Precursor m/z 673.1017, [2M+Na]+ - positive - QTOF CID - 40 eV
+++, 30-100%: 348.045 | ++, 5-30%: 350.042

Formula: C13H15N3O3S2
